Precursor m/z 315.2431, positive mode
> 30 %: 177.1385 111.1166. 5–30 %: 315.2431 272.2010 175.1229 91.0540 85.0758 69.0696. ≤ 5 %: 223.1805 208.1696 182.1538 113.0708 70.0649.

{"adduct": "[M+H]+", "neutral_mass": "314.2358", "candidate_formulas": "C20H30N2O (0.0 ppm), C10H28F2N8O (+1.3 ppm), C17H31FN2O2 (-3.6 ppm), C13H27FN8 (+4.9 ppm); 5 CHNOPSFCl formulas within 5 ppm", "formula": "C20H30N2O", "fragments": "272.2010 C18H26NO+; 177.1385 C11H17N2+; 175.1229 C11H15N2+; 111.1166 C8H15+; 91.0540 C7H7+; 85.0758 C4H9N2+; 69.0696 C5H9+", "smiles": "CCC1CCC(C(=O)N2CCN(Cc3ccccc3)CC2)CC1", "instrument": "Orbitrap ID-X", "collision_energy": "NCE 30"}
